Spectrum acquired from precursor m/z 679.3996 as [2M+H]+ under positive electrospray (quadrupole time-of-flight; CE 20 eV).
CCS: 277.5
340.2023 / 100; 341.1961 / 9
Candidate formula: C20H25N3O2
